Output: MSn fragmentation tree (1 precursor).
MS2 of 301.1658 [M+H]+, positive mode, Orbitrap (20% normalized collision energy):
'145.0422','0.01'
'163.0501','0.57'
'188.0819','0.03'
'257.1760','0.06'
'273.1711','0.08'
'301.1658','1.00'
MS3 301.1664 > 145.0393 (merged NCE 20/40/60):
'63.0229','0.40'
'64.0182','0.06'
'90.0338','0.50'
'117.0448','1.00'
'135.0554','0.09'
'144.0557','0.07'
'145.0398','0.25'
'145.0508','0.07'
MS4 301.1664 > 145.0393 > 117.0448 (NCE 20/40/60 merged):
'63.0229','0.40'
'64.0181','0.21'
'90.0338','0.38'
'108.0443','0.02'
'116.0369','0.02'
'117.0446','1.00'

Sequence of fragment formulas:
C16H21N4O2+ -(C8H16N2O)-> C8H5N2O+ -(CO)-> C7H5N2+
- Elemental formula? C16H20N4O2
- What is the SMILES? CC(C)CC1C(=O)NCCN1C(=O)c1cc2cnccc2[nH]1
